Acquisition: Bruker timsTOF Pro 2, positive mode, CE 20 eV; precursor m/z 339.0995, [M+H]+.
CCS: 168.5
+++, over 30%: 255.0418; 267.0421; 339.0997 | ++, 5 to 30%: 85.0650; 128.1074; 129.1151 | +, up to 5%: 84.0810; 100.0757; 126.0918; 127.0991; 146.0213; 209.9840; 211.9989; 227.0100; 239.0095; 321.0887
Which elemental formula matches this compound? C13H17F3N2O3S
Report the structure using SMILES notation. CCN(CC1CCCO1)S(=O)(=O)c1ccc(C(F)(F)F)nc1
Any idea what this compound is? N-ethyl-N-[(oxolan-2-yl)methyl]-6-(trifluoromethyl)pyridine-3-sulfonamide
